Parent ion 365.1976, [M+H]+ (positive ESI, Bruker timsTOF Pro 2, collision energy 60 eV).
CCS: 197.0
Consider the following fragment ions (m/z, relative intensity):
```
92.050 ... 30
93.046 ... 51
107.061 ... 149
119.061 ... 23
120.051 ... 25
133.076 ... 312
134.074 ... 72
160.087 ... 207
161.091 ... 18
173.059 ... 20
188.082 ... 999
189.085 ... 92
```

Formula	C21H24N4O2
Smiles	C(=O)(NCCOc1ccc2c(c1)CCC2)c1c(C)nn2c(C)cc(C)nc12
